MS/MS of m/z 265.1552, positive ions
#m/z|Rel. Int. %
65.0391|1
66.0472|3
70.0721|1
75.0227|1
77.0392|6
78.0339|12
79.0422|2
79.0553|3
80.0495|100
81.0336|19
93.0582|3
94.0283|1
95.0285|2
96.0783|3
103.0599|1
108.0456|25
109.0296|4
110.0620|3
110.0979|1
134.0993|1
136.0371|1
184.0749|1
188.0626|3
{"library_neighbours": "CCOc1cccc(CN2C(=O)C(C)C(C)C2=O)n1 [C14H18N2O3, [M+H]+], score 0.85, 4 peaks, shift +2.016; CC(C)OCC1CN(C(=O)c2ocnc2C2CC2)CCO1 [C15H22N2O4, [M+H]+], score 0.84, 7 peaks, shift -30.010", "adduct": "[M+H]+", "formula": "C14H20N2O3", "fragments": "109.0296 C6H5O2+, 108.0456 C6H6NO+, 81.0336 C5H5O+, 80.0495 C5H6N+, 78.0339 C5H4N+, 77.0392 C6H5+", "rdbe": "6", "smiles": "COC1CCCN(C(=O)c2ocnc2C2CC2)CC1", "instrument": "Bruker timsTOF Pro 2", "collision_energy": "60 eV", "ccs": "155.8"}
